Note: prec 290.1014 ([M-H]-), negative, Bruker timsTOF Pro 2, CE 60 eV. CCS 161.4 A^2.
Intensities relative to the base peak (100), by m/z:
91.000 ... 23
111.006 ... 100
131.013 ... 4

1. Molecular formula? C13H16F3NO3
2. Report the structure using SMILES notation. COCC(C)(CCO)NC(=O)c1cc(F)c(F)cc1F
3. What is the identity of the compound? 2,4,5-trifluoro-N-(4-hydroxy-1-methoxy-2-methylbutan-2-yl)benzamide
